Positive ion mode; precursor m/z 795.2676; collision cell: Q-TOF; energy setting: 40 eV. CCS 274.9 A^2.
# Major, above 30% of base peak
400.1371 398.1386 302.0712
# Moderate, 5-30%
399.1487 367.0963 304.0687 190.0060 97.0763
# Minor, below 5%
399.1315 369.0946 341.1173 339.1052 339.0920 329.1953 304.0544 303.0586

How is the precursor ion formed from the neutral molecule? [2M+H]+
Predicted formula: C20H20ClN5O2
Annotated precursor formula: C40H41Cl2N10O4+
DBE: 13
Which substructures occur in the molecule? amide, lactam, benzene ring, pyridine, pyrazole, aryl chloride
Molecular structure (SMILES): Cc1c(C2C(NC(=O)c3c(Cl)ccc4ccncc34)CC(=O)N2C)cnn1C
